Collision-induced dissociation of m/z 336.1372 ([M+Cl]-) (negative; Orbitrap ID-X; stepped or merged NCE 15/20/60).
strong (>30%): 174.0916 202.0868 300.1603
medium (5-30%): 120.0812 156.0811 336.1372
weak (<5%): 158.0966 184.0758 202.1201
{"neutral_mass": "301.1678", "formula": "C18H23NO3", "neutral_losses": "ClH (hydrogen chloride) to 300.1603", "rdbe": "8", "smiles": "Cc1ccc(C)c(NC(=O)C2CC(=O)OC23CCCCC3)c1"}
